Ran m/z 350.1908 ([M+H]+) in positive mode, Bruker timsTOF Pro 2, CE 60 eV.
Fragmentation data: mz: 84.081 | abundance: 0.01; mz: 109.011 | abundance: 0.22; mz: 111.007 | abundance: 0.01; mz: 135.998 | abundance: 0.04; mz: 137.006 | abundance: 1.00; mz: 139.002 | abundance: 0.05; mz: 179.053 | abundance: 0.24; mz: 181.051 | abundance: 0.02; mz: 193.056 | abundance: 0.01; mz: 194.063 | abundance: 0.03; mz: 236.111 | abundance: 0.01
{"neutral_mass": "349.1824", "formula": "C18H27N3O2S", "groups": "amide; tertiary amine; thioether; benzene ring; pyrrolidine", "smiles": "CC(C)Sc1ccc(C(=O)NCCCN2CCCC2C(N)=O)cc1"}
